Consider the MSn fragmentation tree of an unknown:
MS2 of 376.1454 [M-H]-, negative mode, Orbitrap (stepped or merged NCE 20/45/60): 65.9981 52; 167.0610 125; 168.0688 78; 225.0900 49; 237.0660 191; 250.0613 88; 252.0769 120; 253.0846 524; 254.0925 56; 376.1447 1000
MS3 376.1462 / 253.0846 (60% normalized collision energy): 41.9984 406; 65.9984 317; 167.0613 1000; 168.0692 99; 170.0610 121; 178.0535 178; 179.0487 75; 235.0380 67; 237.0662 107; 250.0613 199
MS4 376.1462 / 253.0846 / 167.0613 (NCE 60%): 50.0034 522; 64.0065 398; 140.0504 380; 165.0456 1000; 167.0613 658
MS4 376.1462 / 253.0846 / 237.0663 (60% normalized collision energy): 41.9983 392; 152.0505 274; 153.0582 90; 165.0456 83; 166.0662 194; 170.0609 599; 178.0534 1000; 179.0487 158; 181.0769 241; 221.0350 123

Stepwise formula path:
C22H19FN3O2-, minus C8H8F gives C14H11N3O2-, minus C3H4NO2 gives C11H7N2-
C22H19FN3O2-, minus C8H8F gives C14H11N3O2-, minus H2N gives C14H9N2O2-
Formula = C22H20FN3O2
Class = Amino acids, peptides, and analogues
Smiles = Cc1[nH]c2ccccc2c1C1=C(NCCc2ccc(F)cc2)C(=O)N(C)C1=O
Name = IM-12
